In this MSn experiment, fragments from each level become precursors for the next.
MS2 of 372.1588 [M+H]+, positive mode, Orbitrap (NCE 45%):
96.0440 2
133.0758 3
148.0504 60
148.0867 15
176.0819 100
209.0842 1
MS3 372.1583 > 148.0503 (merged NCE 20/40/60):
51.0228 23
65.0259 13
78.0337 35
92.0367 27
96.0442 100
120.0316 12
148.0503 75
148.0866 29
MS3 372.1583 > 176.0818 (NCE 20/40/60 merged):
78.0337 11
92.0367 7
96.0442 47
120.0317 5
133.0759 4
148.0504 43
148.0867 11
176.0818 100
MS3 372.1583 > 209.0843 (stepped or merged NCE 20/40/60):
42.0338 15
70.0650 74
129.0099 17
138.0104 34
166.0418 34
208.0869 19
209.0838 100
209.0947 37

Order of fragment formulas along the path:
C19H23ClN5O+ -(C12H17ClN2)-> C7H6N3O+
C19H23ClN5O+ -(C10H13ClN2)-> C9H10N3O+
C19H23ClN5O+ -(C8H9N3O)-> C11H14ClN2+
Q: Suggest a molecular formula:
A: C19H22ClN5O
Q: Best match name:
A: trazodone
Q: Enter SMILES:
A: O=c1n(CCCN2CCN(c3cccc(Cl)c3)CC2)nc2ccccn12
